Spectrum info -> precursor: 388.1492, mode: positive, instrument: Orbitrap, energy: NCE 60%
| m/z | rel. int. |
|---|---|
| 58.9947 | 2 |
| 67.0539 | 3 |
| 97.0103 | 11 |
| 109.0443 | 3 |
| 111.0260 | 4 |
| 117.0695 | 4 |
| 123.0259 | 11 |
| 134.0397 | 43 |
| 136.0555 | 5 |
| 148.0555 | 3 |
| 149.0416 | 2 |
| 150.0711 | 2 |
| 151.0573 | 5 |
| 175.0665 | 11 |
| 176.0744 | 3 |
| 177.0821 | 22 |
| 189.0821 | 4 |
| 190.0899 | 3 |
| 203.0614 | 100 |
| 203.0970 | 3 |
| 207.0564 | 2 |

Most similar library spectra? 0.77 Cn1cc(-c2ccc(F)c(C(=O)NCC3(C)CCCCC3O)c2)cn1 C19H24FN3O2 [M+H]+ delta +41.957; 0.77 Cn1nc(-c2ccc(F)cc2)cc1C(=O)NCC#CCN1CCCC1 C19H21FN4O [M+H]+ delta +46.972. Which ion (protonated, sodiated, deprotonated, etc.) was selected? [M+H]+. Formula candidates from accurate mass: C20H22FN3O2S (+0.6 ppm), C13H30N3O4PS2 (+1.0 ppm), C10H20F3N9O2S (+1.7 ppm), C11H22F5N3O6 (-2.5 ppm), C17H20F3N3O4 (+3.4 ppm); 54 CHNOPSFCl formulas within 5 ppm. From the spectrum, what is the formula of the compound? C20H22FN3O2S. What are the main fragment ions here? 203.0614 C11H8FN2O+; 177.0821 C10H10FN2+; 175.0665 C10H8FN2+; 151.0573 C9H11S+; 123.0259 C7H7S+; 111.0260 C6H7S+; 97.0103 C5H5S+; 67.0539 C5H7+. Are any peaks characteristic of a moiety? 109.0443 = fluorobenzyl. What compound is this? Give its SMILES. Cn1nc(-c2ccc(F)cc2)cc1C(=O)NCCC(CCO)c1cccs1.
